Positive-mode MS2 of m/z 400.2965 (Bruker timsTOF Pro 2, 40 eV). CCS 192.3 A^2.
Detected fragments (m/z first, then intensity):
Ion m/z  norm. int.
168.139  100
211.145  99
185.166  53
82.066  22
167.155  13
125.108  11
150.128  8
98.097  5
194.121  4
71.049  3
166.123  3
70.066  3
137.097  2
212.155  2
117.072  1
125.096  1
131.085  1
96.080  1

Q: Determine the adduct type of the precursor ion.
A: [M+H]+
Q: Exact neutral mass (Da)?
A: 399.2886
Q: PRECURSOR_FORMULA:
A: C24H38N3O2+
Q: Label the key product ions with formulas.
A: 211.145 C11H19N2O2+, 185.166 C10H21N2O+, 168.139 C10H18NO+, 167.155 C10H19N2+, 82.066 C5H8N+
Q: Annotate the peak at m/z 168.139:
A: C10H18NO+
Q: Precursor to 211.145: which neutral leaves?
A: C13H19N
Q: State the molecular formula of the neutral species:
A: C24H37N3O2
Q: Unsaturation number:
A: 8
Q: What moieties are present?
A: primary amine; urea; benzene ring; piperidine
Q: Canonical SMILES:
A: CC1(C)CCC(CNC(=O)N2CCC(C3OCCCC3N)CC2)c2ccccc21
